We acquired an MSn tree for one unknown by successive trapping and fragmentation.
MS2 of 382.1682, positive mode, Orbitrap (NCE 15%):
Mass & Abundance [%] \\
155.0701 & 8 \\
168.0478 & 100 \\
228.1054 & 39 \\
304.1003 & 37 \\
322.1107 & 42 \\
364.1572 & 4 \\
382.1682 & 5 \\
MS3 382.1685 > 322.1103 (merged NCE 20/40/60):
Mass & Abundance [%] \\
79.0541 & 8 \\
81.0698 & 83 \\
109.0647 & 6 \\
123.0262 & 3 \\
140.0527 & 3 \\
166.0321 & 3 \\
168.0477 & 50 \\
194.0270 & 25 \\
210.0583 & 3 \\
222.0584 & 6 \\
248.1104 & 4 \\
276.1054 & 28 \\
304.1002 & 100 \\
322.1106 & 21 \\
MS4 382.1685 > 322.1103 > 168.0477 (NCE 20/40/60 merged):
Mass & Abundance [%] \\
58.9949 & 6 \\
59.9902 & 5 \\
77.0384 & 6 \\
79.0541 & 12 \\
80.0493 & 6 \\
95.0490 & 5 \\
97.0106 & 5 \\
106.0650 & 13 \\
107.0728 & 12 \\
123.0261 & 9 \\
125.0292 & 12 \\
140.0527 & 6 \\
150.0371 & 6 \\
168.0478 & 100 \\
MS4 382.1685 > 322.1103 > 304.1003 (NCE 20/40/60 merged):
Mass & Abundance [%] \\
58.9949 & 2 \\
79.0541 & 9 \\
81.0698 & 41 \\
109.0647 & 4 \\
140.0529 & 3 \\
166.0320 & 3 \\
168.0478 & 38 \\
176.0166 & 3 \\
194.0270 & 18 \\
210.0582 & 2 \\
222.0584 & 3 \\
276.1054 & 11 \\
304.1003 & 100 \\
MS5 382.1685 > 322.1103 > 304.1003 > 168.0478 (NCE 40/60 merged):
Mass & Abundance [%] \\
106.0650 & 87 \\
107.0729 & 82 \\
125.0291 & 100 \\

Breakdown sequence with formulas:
C19H28NO5S+ -(C3H8O)-> C16H20NO4S+ -(C8H10O3)-> C8H10NOS+
C19H28NO5S+ -(C3H8O)-> C16H20NO4S+ -(H2O)-> C16H18NO3S+ -(C8H8O2)-> C8H10NOS+
{"adduct": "[M+H]+", "formula": "C19H27NO5S", "smiles": "CCc1c(C)sc(NC(=O)C2CCCCC2C(=O)O)c1C(=O)OC(C)C"}
